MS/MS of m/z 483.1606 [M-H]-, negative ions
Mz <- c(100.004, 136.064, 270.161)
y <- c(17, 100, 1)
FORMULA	C25H26ClFN4O3
SMILES	Cc1nn(Cc2ccccc2)c(C)c1C1COCCN1C(=O)CNC(=O)c1c(F)cccc1Cl
INSTRUMENT	Bruker timsTOF Pro 2
COLLISION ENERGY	60 eV
CCS	211.3
